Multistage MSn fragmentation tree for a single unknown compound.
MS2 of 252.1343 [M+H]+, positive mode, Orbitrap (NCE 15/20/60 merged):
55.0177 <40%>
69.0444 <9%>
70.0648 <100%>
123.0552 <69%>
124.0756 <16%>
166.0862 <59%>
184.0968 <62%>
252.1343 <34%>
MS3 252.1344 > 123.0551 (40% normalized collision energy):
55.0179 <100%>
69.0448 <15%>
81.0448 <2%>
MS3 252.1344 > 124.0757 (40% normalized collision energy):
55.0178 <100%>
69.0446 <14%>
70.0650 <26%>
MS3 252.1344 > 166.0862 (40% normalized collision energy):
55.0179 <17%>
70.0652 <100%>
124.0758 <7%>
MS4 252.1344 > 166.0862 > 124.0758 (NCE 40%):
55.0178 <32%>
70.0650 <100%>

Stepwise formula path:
C12H18N3O3+ -(C6H11NO2)-> C6H7N2O+
C12H18N3O3+ -(C5H8N2O2)-> C7H10NO+
C12H18N3O3+ -(C3H6N2O)-> C9H12NO2+ -(C2H2O)-> C7H10NO+
Formula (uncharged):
C12H17N3O3
Structure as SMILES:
O=C(O)CC1CCCN1C(=O)CCn1cccn1
